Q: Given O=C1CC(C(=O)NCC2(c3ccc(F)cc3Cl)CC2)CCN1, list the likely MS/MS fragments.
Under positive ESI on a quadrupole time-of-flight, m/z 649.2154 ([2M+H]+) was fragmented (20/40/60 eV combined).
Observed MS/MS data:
abundant (> 30 %):
325.111 126.055
less abundant (5–30 %):
143.082
low abundance (≤ 5 %):
98.061
